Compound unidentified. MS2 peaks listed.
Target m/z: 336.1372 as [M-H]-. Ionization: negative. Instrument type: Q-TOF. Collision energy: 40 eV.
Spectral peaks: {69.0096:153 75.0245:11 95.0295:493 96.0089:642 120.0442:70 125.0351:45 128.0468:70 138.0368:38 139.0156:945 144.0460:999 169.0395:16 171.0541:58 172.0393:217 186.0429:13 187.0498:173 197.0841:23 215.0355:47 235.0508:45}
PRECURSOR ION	C16H19FN3O4-
FRAGMENTS	144.0460 C9H6NO-; 96.0089 C4H2NO2-; 95.0295 C6H4F-
FORMULA	C16H20FN3O4
RDBE	8
SMILES	c1cccc(F)c1C(=O)NC(CC(N)=O)C(=O)N1CC(OCC)C1
